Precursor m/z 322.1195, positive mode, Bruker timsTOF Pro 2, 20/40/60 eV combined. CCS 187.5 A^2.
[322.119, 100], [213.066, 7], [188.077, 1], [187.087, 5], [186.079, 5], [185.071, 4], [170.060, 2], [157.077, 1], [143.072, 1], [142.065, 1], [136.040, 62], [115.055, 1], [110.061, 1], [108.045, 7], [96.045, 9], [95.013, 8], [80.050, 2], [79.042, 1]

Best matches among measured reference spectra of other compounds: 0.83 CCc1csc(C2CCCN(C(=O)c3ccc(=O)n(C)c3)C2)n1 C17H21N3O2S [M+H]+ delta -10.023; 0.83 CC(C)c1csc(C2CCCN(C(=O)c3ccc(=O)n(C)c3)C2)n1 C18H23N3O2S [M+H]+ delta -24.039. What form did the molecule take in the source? [M+H]+. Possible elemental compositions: C15H22ClF2NS (-2.3 ppm), C18H15N3O3 (+2.7 ppm), C9H20N7O2PS (-4.5 ppm), C14H19F3NO2P (+5.2 ppm), C13H15F4N3O2 (+6.8 ppm); 51 CHNOPSFCl formulas within 10 ppm. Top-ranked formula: C18H15N3O3. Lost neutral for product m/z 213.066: C6H7NO. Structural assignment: Cn1cc(C(=O)Nc2cccc(Oc3ccncc3)c2)ccc1=O.
